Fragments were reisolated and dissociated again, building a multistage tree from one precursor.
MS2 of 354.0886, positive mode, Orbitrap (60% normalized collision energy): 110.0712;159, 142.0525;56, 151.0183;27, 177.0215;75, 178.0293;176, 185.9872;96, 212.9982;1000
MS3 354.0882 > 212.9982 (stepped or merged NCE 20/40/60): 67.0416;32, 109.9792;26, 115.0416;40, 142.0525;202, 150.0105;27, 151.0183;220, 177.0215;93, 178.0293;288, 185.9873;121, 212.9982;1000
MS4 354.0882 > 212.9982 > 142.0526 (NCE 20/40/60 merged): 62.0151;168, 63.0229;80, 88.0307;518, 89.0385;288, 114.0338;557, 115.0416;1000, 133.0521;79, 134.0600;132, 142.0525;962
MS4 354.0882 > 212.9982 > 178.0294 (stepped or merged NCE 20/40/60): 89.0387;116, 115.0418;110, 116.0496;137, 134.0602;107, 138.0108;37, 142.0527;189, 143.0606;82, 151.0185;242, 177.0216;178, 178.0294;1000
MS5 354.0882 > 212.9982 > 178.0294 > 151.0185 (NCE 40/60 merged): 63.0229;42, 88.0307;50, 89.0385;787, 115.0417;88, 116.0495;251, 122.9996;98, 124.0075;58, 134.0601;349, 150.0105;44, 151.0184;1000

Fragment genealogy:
C15H18Cl2N5O+ -(C6H11N3O)-> C9H7Cl2N2+ -(Cl2H)-> C9H6N2+
C15H18Cl2N5O+ -(C6H11N3O)-> C9H7Cl2N2+ -(Cl)-> C9H7ClN2+ -(CHN)-> C8H6ClN+
1. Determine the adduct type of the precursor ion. [M+H]+
2. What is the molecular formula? C15H17Cl2N5O
3. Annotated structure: COC1CC(c2nnc3n2CCC3)N(c2ncc(Cl)cc2Cl)C1
